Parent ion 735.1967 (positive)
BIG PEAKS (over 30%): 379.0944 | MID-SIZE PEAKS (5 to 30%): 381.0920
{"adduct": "[2M+Na]+", "neutral_mass": "356.1040", "formula": "C18H17ClN4O2", "instrument": "Bruker timsTOF Pro 2", "collision_energy": "20 eV", "ccs": "262.2"}
